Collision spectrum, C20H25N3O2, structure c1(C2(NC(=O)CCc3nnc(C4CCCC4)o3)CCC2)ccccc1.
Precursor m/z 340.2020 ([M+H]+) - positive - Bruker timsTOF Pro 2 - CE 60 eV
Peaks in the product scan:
INTENSE [30-100%]: [91.0545 [C7H7+],103.0545 [C8H7+]]
MODERATE [5-30%]: [77.0386 [C6H5+],115.0546 [C9H7+],116.0624 [C9H8+],129.0702 [C10H9+],131.0860 [C10H11+],193.0974 [C10H13N2O2+]]
FAINT [0-5%]: [100.0396,114.0661 [C4H8N3O+],125.0349 [C5H5N2O2+],128.0621 [C10H8+]]
